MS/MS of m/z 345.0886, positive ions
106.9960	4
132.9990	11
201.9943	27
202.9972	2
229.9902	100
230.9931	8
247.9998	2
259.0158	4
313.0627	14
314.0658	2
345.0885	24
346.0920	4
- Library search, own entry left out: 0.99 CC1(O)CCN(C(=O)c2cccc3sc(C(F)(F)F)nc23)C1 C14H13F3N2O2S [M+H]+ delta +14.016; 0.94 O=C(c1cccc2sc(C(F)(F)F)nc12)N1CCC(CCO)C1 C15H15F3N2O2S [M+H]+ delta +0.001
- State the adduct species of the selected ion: [M+H]+
- Empirical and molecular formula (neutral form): C15H15F3N2O2S
- Annotate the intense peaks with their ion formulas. 313.0627 C14H12F3N2OS+, 259.0158 C10H6F3N2OS+, 229.9902 C9H3F3NOS+, 201.9943 C8H3F3NS+
- How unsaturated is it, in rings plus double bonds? 8
- Can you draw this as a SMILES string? COC1CCCN(C(=O)c2cccc3sc(C(F)(F)F)nc23)C1
- Instrument: Bruker timsTOF Pro 2
- Energy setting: stepped 20/40/60 eV
- Collision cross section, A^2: 169.8
